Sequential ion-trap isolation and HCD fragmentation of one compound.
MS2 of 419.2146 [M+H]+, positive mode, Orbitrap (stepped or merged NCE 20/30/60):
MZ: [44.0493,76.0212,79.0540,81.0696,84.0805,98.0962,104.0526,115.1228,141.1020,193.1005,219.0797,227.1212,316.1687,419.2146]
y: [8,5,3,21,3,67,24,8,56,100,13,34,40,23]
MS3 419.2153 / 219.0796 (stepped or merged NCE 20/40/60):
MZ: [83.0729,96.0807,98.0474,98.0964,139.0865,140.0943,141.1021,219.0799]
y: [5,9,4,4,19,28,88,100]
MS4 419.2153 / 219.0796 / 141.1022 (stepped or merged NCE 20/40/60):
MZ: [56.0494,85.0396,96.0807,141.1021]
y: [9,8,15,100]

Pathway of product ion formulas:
C18H35N4O3S2+, minus C10H20N2S gives C8H15N2O3S+, minus CH2O2S gives C7H13N2O+
- Write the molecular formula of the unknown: C18H34N4O3S2
- Structure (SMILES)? CS(=O)(=O)NCC1CCCCN1C(=O)NCC1(N2CCSCC2)CCCC1
